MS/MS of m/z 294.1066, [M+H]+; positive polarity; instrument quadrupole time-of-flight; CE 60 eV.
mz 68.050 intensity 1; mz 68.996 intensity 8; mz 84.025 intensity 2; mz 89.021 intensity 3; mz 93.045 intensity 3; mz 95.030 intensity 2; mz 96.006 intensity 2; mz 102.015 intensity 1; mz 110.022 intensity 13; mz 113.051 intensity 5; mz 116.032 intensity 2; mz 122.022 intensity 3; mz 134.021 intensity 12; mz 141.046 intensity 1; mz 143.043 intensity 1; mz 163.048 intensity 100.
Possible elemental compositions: C11H14F3N3O3 (+2.0 ppm), C17H15N3S (+2.2 ppm), C9H11N9O3 (+2.9 ppm), C9H19F3NO4P (-3.6 ppm), C15H17FNO2P (+4.2 ppm); 33 CHNOPSFCl formulas within 10 ppm
Molecular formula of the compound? C11H14F3N3O3
Deduced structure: CC(C(=O)O)C(=O)N(C)Cc1cn(C)nc1C(F)(F)F
